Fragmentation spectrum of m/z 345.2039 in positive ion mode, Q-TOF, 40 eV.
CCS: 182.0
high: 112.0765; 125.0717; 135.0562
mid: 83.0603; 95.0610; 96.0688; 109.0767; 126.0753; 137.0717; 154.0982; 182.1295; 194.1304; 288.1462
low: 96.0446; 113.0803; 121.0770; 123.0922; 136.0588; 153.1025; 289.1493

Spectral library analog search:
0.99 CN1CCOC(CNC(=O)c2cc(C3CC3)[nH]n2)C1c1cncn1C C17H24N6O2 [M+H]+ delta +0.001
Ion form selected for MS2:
[M+H]+
Which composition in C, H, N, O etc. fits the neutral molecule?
C17H24N6O2
Any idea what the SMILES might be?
CN1CCOC(CNC(=O)c2n[nH]c3c2CCC3)C1c1cncn1C
